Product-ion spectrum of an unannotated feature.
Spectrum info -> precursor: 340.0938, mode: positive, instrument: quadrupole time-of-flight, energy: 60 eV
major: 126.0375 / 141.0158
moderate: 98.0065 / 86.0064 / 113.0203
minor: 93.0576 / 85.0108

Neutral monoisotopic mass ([M+H]+): 340.0938 - 1.0073 = 339.0865 Da
Accurate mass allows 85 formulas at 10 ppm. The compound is C15H15F2N3O2S (+3.6 ppm, 9 rings plus double bonds).
Observed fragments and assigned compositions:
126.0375 C6H8NS+, loss of C9H8F2N2O2
113.0203 C6H3F2+, loss of C9H13N3O2S
86.0064 C3H4NS+, loss of C12H12F2N2O2
Candidate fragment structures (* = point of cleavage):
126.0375 *C(C)(C)c1nccs1
113.0203 *c1ccc(F)c(F)c1
86.0064 *c1nccs1
These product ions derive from c1c(C(=O)NCC(=O)NC(C)(C)c2nccs2)ccc(F)c1F, molecular formula C15H15F2N3O2S.
